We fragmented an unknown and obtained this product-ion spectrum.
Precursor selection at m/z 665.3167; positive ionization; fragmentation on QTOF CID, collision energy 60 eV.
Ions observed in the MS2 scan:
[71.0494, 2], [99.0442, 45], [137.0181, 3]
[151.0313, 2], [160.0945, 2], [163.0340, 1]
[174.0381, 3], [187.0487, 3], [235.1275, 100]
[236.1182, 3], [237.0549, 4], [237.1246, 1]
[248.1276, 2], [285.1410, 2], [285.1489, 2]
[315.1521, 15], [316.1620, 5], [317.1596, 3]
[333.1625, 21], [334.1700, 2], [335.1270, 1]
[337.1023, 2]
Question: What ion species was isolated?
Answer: [2M+H]+
Question: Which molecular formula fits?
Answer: C18H24N2O2S
Question: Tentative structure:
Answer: CC(C)(C)C1CCc2c(sc(NC(=O)C3CCOC3)c2C#N)C1
